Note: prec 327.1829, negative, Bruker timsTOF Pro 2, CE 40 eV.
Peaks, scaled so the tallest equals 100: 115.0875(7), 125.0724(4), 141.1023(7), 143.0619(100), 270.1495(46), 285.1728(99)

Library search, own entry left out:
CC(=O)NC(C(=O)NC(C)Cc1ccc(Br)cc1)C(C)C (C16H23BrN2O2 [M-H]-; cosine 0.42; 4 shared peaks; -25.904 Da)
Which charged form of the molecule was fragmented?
[M-H]-
Possible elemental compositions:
C18H24N4O2 (+0.8 ppm), C13H25ClN8 (+3.4 ppm), C15H30F2O3S (+5.5 ppm), C12H29ClN4O4 (+7.4 ppm), C11H29N4O5P (+8.0 ppm); 30 CHNOPSFCl formulas within 10 ppm
What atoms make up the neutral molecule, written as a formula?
C18H24N4O2
Determine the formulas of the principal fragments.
285.1728 C16H21N4O-; 143.0619 C9H7N2-; 141.1023 C7H13N2O-; 125.0724 C6H9N2O-; 115.0875 C5H11N2O-
Deduced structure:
CC(=O)NC(C(=O)NC(C)c1ccc(-n2ccnc2)cc1)C(C)C
